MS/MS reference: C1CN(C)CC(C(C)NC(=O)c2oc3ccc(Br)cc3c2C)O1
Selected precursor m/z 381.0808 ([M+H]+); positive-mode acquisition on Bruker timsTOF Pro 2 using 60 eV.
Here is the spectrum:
236.9550 100
102.0468 99
128.1074 55
180.9651 46
84.0809 32
82.0649 19
88.0759 18
72.0803 16
99.0680 14
114.0465 12
Collision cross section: 194.5
